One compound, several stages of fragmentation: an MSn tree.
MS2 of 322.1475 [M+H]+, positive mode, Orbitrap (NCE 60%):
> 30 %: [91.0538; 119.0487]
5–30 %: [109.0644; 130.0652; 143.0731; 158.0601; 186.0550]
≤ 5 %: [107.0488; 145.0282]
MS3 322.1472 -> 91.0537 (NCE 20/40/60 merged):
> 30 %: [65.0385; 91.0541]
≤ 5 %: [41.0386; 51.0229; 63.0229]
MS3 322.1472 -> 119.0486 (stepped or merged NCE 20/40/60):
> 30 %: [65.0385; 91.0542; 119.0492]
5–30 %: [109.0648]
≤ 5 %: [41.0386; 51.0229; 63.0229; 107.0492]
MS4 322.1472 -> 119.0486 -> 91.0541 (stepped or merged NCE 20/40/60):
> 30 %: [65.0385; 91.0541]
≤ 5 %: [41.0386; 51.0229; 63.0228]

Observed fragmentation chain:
C17H24NO3S+ -(C10H17NO3S)-> C7H7+
C17H24NO3S+ -(C9H17NO2S)-> C8H7O+ -(CO)-> C7H7+
Q: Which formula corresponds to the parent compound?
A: C17H23NO3S
Q: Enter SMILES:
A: Cc1ccccc1C(=O)N1CC(S(=O)(=O)C2CCCCC2)C1
